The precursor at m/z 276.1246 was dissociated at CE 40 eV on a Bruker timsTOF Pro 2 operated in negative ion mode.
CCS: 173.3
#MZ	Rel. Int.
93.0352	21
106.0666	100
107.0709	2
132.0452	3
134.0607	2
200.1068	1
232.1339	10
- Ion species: [M-H]-
- What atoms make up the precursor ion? C15H18NO4-
- Which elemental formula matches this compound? C15H19NO4
- Write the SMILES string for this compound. COC1(CC(=O)Nc2ccc(C(=O)O)c(C)c2)CCC1
